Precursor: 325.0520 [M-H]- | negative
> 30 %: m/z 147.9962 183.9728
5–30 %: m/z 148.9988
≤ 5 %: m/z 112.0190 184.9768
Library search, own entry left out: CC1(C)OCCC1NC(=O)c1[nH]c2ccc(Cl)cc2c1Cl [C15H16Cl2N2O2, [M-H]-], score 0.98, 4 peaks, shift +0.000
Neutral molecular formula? C15H16Cl2N2O2
Structure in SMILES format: CC1(NC(=O)c2[nH]c3ccc(Cl)cc3c2Cl)CCCOC1
Instrument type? Bruker timsTOF Pro 2
Energy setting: 60 eV
Collision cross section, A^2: 177.5
